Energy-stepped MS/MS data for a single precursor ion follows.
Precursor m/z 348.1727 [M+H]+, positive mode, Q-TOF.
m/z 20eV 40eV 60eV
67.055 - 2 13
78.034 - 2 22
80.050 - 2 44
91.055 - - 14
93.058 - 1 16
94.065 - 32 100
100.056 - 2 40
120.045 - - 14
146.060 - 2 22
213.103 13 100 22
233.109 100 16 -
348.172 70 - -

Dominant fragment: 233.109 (C13H14FN2O+) at low energy, 94.065 (C6H8N+) at high energy.
Q: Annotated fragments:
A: 233.109 C13H14FN2O+, 213.103 C10H14FN2O2+, 146.060 C9H8NO+, 120.045 C7H6NO+, 100.056 C5H7FN+, 94.065 C6H8N+, 93.058 C6H7N+, 91.055 C7H7+
Q: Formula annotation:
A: C18H22FN3O3
Q: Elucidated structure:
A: N#Cc1ccccc1OCCN1CC(F)CC1C(=O)N1CCOCC1
